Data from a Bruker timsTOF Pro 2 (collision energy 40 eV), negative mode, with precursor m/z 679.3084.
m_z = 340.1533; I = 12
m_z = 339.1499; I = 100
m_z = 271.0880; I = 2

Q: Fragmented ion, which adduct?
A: [2M-H]-
Q: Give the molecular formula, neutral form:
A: C15H24N4O3S
Q: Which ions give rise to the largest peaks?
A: 339.1499 C15H23N4O3S-
